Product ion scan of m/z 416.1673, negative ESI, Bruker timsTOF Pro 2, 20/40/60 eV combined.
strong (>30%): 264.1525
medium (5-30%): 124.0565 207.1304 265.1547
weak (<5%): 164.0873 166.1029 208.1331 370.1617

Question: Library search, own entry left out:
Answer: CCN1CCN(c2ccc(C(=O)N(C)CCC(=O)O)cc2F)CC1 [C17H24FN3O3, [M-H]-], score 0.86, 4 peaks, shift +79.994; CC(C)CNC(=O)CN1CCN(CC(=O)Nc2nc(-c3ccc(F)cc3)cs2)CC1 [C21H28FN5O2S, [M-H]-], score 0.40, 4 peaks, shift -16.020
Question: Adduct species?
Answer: [M+HCOO]-
Question: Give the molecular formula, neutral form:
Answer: C17H26FN3O3S
Question: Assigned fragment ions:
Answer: 264.1525 C14H19FN3O-, 207.1304 C12H16FN2-, 124.0565 C7H7FN-
Question: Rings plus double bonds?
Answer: 6
Question: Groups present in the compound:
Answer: sulfone, aniline nitrogen, urea, benzene ring, piperidine, aryl fluoride
Question: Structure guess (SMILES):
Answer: Cc1cc(F)ccc1N1CCCC(NC(=O)N(C)CCS(C)(=O)=O)C1
Question: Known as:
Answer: 1-[1-(4-fluoro-2-methylphenyl)piperidin-3-yl]-3-(2-methanesulfonylethyl)-3-methylurea
